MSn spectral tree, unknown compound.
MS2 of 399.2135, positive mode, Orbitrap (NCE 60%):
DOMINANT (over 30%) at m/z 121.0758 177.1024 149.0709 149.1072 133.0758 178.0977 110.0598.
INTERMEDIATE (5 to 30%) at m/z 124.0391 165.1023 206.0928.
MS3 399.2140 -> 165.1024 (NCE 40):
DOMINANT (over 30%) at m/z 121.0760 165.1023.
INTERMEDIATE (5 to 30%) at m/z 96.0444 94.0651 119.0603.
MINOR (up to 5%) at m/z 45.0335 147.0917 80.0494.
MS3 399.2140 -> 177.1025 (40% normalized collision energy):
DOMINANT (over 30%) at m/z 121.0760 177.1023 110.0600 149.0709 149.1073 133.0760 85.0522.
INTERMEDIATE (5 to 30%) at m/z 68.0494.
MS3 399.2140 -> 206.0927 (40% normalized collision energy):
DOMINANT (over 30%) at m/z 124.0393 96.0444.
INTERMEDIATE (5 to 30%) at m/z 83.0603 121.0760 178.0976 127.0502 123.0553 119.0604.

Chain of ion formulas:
C20H27N6O3+ -(C11H14N4O2)-> C9H13N2O+
C20H27N6O3+ -(C10H14N4O2)-> C10H13N2O+
C20H27N6O3+ -(C10H15N3O)-> C10H12N3O2+
What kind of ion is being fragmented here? [M+H]+. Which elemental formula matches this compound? C20H26N6O3. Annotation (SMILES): CN1C(=O)CC(C(=O)NCc2cccnc2N2CCOCC2)C1c1nccn1C.
